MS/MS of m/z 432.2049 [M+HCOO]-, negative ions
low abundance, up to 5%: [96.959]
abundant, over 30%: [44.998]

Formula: C20H26FN5O2
Rdbe: 10
Smiles: CCCn1cc(CNC(=O)CN2CCN(Cc3ccc(F)cc3)C2=O)c(C)n1
Name: 2-{3-[(4-FLUOROPHENYL)METHYL]-2-OXOIMIDAZOLIDIN-1-YL}-N-[(3-METHYL-1-PROPYL-1H-PYRAZOL-4-YL)METHYL]ACETAMIDE
Instrument: Orbitrap ID-X
Collision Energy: NCE 15
